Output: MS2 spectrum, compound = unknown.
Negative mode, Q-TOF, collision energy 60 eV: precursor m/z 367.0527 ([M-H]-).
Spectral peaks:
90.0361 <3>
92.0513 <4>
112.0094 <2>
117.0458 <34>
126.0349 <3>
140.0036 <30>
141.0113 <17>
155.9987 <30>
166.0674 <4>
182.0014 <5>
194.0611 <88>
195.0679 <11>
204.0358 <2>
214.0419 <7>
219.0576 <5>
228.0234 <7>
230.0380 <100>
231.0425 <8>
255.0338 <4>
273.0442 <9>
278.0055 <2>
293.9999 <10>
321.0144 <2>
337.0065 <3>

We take [M-H]-, so the intact neutral weighs 367.0527 + 1.0073 = 368.0600 Da.
174 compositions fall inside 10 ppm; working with C16H17ClN2O4S (+0.6 ppm; RDBE 9).
Going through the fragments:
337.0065 C14H10ClN2O4S-, loss of C2H6
293.9999 C13H9ClNO3S-, loss of C3H7NO
141.0113 C7H6ClO-, loss of C9H10N2O3S
117.0458 C7H5N2-, loss of C9H11ClO4S
92.0513 C6H6N-, loss of C10H10ClNO4S
Likely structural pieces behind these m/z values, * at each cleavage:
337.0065 *Oc1cc(C)c(Cl)cc1S(=O)(=O)Nc1ccccc1C(N)=O
293.9999 *Oc1cc(C)c(Cl)cc1S(=O)(=O)Nc1ccccc1*
141.0113 *Oc1cc(C)c(Cl)cc1*
92.0513 *Nc1ccccc1*
Answer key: 2-(5-chloro-2-ethoxy-4-methylbenzenesulfonamido)benzamide (C16H17ClN2O4S); SMILES CCOc1cc(C)c(Cl)cc1S(=O)(=O)Nc1ccccc1C(N)=O
